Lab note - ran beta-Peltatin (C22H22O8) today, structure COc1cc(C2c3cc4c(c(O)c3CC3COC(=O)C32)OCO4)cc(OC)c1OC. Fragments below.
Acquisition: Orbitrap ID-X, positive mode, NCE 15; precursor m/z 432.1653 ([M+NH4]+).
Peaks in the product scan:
intense (>30%): 247.0602 [C13H11O5+] | moderate (5-30%): 415.1400 [C22H23O8+]
